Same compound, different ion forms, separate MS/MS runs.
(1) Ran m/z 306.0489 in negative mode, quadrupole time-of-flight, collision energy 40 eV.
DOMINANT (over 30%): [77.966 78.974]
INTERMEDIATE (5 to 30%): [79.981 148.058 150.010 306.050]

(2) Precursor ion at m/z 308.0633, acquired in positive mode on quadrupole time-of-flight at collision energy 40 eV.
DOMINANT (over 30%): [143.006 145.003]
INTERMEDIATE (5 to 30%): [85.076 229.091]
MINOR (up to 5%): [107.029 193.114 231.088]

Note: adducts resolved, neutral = 307.0562 from 306.0489 as [M-H]-; 307.0560 from 308.0633 as [M+H]+.
Elemental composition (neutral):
C11H15ClFN3O2S
Identify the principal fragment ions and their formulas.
from the [M+H]+ precursor, 229.091 C11H15ClFN2+; 143.006 C7H5ClF+; 85.076 C4H9N2+
Write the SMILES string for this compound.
NS(=O)(=O)N1CCN(Cc2ccc(Cl)c(F)c2)CC1
State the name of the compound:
4-[(4-chloro-3-fluorophenyl)methyl]piperazine-1-sulfonamide
